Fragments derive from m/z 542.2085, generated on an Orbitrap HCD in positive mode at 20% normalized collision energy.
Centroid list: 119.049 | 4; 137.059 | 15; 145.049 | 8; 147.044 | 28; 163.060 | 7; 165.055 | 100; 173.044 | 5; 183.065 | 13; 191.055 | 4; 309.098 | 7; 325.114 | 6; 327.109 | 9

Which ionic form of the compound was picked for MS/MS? [M+NH4]+. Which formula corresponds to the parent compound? C21H32O15. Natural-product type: Terpenoids; Monoterpenoids. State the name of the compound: Rehmannioside A. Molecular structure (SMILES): OCC1OC(OCC2OC(OC3OC=CC4C(O)C5OC5(CO)C34)C(O)C(O)C2O)C(O)C(O)C1O. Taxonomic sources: Rehmannia glutinosa.
